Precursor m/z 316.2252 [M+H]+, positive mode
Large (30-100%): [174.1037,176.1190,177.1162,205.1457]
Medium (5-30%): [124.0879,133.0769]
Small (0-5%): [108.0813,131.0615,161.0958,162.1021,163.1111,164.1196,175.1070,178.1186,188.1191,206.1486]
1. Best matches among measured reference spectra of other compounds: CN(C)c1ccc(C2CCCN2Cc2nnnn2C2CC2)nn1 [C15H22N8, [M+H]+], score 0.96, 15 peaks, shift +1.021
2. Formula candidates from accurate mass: C15H29F4NO (-1.9 ppm), C16H25N7 (+2.5 ppm), C15H30ClN5 (-3.3 ppm), C10H27F2N7O2 (-4.8 ppm), C20H29NO2 (-6.0 ppm); 10 CHNOPSFCl formulas within 10 ppm
3. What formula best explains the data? C16H25N7
4. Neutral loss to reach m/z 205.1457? C5H9N3
5. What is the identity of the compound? 6-{1-[(4-ethyl-5-methyl-4H-1,2,4-triazol-3-yl)methyl]pyrrolidin-2-yl}-N,N-dimethylpyridazin-3-amine
6. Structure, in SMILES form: CCn1c(C)nnc1CN1CCCC1c1ccc(N(C)C)nn1
7. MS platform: Bruker timsTOF Pro 2
8. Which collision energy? 40 eV
9. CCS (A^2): 178.0
